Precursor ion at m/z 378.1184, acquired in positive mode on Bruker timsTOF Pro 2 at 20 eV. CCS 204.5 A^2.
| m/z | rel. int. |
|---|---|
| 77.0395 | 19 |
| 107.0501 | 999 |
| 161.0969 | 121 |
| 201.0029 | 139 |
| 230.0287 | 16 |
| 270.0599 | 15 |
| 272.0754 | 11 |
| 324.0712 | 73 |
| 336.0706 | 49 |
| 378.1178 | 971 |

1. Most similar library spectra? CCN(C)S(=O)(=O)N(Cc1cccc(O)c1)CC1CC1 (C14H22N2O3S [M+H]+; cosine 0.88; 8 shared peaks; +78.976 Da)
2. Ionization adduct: [M+H]+
3. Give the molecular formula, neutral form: C19H20FNO4S
4. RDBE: 10
5. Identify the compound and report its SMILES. CS(=O)(=O)c1ccc(F)c(C(=O)N(Cc2cccc(O)c2)CC2CC2)c1
